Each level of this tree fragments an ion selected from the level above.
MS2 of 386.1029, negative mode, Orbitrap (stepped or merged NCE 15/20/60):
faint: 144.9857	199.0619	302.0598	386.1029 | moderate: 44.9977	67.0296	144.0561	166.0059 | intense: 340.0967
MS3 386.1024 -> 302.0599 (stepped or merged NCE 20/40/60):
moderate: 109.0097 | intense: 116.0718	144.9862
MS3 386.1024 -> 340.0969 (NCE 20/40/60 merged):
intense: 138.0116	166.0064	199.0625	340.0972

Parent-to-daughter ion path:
C18H17ClN5O3- -(CH2O2)-> C17H15ClN5O-
{"adduct": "[M+HCOO]-", "formula": "C17H16ClN5O", "smiles": "n1ccn(-c2cc(CNC(=O)NCc3cccc(Cl)c3)ccn2)c1"}
